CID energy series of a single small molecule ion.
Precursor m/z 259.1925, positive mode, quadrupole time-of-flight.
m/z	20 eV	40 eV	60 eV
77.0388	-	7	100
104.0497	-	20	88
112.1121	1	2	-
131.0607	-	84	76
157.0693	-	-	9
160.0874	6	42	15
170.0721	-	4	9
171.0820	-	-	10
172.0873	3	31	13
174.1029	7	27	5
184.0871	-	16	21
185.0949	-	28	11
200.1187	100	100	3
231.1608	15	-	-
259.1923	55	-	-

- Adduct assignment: [M+H]+
- MS2 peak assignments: 231.1608 C13H19N4+, 200.1187 C12H14N3+, 185.0949 C11H11N3+, 184.0871 C11H10N3+, 174.1029 C10H12N3+, 172.0873 C10H10N3+, 160.0874 C9H10N3+, 131.0607 C8H7N2+
- Molecular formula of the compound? C15H22N4
- Suggested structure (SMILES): CCN(C)C1CCN(c2cc(C)nc(C)c2C#N)C1
